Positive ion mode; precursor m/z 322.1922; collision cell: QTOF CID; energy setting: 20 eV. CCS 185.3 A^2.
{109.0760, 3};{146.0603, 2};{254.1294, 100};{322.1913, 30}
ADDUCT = [M+H]+
FORMULA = C20H23N3O
NAME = N-[3-(cyclopentylamino)phenyl]-2-(pyridin-3-yl)cyclopropane-1-carboxamide
SMILES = O=C(Nc1cccc(NC2CCCC2)c1)C1CC1c1cccnc1
